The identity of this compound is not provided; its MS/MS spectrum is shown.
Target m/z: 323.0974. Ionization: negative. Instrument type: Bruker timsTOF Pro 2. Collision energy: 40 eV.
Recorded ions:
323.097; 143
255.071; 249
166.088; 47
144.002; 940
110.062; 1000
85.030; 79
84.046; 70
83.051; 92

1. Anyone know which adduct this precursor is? [M-H]-
2. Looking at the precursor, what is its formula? C16H17ClFN2O2-
3. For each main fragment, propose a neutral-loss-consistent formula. 255.071 C12H13ClFN2O-, 166.088 C9H12NO2-, 144.002 C6H4ClFN-, 84.046 C4H6NO-, 83.051 C5H7O-
4. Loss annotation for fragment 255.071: C4H4O
5. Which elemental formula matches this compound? C16H18ClFN2O2
6. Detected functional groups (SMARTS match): amide, benzene ring, piperidine, aryl fluoride, aryl chloride
7. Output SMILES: O=C(Nc1ccc(Cl)c(F)c1)C1CCCN(C(=O)C2CC2)C1
